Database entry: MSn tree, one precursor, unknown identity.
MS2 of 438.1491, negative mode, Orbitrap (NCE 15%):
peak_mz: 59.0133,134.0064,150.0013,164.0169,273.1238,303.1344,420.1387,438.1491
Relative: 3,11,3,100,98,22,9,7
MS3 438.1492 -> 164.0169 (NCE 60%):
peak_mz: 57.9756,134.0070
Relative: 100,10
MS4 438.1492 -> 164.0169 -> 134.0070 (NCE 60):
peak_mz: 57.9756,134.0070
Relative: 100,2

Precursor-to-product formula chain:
C23H24N3O4S- -(C15H18N2O3)-> C8H6NOS- -(CH2O)-> C7H4NS-
adduct	[M-H]-
formula	C23H25N3O4S
smiles	O=C(NC(Cc1ccccc1)C(=O)N1CCCC1)C(O)C(O)c1nc2ccccc2s1
